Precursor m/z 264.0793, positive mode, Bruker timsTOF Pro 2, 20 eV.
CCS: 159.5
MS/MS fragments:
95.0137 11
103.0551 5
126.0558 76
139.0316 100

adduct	[M+H]+
neutral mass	263.0713
formula	C14H14ClNO2
fragments	139.0316 C8H8Cl+; 126.0558 C6H8NO2+; 103.0551 C8H7+; 95.0137 C5H3O2+
smiles	CC(c1ccc(Cl)cc1)N(C)C(=O)c1ccoc1
name	N-[1-(4-chlorophenyl)ethyl]-N-methylfuran-3-carboxamide
